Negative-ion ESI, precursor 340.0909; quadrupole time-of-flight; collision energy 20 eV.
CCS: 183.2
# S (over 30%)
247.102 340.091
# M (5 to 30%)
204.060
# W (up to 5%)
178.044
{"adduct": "[M-H]-", "formula": "C13H19N5O2S2", "smiles": "CNS(=O)(=O)N1CCN(c2nc(C)nc3scc(C)c23)CC1", "name": "4-{2,5-dimethylthieno[2,3-d]pyrimidin-4-yl}-N-methylpiperazine-1-sulfonamide"}
